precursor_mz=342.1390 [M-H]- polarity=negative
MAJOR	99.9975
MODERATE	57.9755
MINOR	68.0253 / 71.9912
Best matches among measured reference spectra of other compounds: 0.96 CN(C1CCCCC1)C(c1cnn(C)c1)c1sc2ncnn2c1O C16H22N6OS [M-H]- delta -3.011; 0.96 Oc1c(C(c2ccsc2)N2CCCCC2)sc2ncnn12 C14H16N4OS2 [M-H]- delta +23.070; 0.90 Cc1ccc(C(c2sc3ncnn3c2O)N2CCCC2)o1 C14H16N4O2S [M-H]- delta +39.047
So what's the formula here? C17H21N5OS
Sum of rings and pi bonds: 10
SMILES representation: C1CN(CC)CCN1C(c1ccccc1)c1sc2ncnn2c1O
Instrument: Orbitrap ID-X
Which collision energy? NCE 60%
